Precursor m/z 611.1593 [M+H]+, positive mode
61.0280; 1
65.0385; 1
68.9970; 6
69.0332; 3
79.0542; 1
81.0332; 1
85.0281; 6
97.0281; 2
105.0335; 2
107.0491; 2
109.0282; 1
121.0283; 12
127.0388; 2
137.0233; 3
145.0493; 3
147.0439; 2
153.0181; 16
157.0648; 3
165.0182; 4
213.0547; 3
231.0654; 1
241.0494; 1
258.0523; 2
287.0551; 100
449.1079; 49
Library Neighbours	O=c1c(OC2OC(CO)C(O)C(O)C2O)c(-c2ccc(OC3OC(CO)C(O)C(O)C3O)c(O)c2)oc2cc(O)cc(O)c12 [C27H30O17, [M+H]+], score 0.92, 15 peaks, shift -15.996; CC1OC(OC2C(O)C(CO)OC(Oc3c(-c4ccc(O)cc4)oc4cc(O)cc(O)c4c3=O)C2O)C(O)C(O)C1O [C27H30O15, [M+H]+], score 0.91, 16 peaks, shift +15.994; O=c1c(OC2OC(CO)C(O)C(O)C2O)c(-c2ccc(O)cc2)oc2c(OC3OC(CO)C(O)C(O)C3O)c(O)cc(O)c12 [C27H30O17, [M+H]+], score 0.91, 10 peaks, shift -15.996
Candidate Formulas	C27H30O16 (-2.2 ppm), C20H35Cl2F6N4O2PS (+3.4 ppm), C20H27ClF3N10O5P (-3.9 ppm); 507 CHNOPSFCl formulas within 5 ppm
Formula	C27H30O16
Groups	phenol, alcohol, glycoside, benzene ring
Smiles	OCC1OC(Oc2c(-c3ccc(O)cc3)oc3cc(OC4OC(CO)C(O)C(O)C4O)cc(O)c3c2=O)C(O)C(O)C1O
Name	Kaempferol 3,7-diglucoside
Instrument	Orbitrap ID-X, MSn scans merged into one pseudo-MS2
Collision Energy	merged NCE 15/20/40/60
